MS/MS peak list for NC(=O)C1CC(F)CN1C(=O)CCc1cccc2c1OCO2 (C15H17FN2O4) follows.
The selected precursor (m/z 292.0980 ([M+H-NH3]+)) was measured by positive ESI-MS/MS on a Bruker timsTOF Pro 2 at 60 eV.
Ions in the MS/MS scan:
DOMINANT [>30%]	88.056 [C4H7FN+]; 91.055 [C7H7+]; 135.045
INTERMEDIATE [5-30%]	68.050 [C4H6N+]; 77.039 [C6H5+]; 79.055 [C6H7+]; 105.034 [C7H5O+]; 119.050
